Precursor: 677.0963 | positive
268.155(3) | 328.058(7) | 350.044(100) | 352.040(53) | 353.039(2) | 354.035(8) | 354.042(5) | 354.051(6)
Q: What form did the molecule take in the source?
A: [2M+Na]+
Q: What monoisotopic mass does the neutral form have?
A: 327.0541
Q: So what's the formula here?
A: C14H15Cl2N3O2
Q: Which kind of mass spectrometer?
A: Bruker timsTOF Pro 2
Q: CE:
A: 40 eV
Q: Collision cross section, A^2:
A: 249.9
